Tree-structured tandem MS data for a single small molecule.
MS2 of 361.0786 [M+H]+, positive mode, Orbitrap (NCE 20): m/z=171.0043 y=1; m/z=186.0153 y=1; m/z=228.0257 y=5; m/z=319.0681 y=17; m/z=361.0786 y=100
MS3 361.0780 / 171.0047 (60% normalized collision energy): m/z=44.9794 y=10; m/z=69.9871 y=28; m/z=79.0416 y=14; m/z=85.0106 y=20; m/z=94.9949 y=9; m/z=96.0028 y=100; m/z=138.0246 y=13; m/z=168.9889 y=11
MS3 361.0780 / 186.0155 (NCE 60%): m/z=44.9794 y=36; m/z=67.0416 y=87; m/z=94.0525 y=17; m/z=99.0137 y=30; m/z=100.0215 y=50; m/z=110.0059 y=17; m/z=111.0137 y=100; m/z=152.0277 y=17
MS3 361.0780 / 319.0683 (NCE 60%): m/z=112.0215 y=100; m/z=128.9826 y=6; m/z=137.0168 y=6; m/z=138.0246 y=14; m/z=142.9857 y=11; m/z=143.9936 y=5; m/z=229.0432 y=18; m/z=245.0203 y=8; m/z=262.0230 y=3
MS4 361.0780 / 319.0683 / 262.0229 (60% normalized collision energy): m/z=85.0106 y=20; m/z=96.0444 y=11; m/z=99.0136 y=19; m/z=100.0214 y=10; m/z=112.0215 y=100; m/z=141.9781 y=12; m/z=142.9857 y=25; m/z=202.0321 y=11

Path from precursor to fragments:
C16H17N4O2S2+, minus C2H2O gives C14H15N4OS2+
FORMULA	C16H16N4O2S2
SMILES	COc1ccccc1Nc1nc(-c2sc(NC(C)=O)nc2C)cs1
